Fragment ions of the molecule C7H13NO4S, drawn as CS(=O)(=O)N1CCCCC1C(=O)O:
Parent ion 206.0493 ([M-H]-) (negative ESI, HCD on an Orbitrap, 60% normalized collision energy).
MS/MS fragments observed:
{"msms": [[63.9619, 100, "O2S-"], [78.9854, 54, "CH3O2S-"], [128.0712, 42, "C6H10NO2-"]]}
